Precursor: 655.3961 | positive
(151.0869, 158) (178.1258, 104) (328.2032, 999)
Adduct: [2M+H]+
Neutral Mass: 327.1947
Formula: C19H25N3O2
Fragments: 328.2032 C19H26N3O2+; 151.0869 C8H11N2O+
Rdbe: 9
Smiles: CC(C)(C)c1n[nH]cc1C(=O)N1CCC(CO)(c2ccccc2)C1
Instrument: Bruker timsTOF Pro 2
Collision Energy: 20/40/60 eV combined
Ccs: 261.6
